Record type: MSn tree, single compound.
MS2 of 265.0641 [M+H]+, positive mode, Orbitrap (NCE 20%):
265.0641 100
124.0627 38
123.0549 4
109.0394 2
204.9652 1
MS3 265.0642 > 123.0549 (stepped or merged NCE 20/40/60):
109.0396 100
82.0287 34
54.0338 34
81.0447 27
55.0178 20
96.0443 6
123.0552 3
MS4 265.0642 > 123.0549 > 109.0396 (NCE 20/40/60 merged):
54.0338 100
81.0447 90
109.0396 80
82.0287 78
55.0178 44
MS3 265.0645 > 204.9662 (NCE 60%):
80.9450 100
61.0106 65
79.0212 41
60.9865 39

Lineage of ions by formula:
C12H13N2O3S+ -(C6H6O2S)-> C6H7N2O+ -(CH2)-> C5H5N2O+
Anyone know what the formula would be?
C12H12N2O3S
SMILES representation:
COc1ccc(NS(=O)(=O)c2ccccc2)cn1
